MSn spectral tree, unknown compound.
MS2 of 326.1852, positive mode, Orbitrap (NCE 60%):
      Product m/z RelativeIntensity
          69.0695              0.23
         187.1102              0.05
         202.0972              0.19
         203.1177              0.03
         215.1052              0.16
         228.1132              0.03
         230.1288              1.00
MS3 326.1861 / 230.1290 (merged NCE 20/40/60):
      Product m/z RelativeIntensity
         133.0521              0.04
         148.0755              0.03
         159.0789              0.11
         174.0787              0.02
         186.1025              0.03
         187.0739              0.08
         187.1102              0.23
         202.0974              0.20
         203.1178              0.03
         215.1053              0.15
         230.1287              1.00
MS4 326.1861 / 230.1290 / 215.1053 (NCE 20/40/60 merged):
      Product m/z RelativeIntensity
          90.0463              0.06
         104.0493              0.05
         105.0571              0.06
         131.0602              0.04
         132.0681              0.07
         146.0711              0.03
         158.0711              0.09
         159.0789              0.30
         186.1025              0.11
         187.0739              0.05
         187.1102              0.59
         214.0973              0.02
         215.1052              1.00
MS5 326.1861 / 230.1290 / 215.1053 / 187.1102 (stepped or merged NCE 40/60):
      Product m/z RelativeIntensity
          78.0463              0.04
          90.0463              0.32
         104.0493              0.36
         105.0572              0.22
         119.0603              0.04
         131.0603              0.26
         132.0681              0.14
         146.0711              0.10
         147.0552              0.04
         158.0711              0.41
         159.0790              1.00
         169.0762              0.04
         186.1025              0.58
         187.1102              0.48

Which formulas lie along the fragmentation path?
C19H24N3O2+, minus C6H8O gives C13H16N3O+, minus CH3 gives C12H13N3O+, minus CO gives C11H13N3+
By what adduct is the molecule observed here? [M+H]+
Molecular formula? C19H23N3O2
Enter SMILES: COc1cccc(-c2cn3c(n2)N(C(=O)C2CCCC2)CCC3)c1
What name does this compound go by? 8-CYCLOPENTANECARBONYL-2-(3-METHOXYPHENYL)-5H,6H,7H,8H-IMIDAZO[1,2-A]PYRIMIDINE
